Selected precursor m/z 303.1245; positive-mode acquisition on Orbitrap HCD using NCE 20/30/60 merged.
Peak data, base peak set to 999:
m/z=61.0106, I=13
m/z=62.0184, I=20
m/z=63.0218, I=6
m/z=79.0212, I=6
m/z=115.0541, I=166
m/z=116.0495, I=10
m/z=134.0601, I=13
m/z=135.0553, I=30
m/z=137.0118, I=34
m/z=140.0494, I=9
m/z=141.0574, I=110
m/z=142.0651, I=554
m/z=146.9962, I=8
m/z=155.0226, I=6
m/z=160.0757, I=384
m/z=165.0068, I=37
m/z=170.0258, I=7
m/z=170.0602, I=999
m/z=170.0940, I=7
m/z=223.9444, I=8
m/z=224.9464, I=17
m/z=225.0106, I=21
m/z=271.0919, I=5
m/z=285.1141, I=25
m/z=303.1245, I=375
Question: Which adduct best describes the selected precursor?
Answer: [M+H]+
Question: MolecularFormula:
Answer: C18H14N4O
Question: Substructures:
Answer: amide, benzene ring, imidazole
Question: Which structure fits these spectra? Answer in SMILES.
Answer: O=C(Nc1nc2ccccc2[nH]1)c1cccc(-n2cccc2)c1
Question: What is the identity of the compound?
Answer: MKI-1
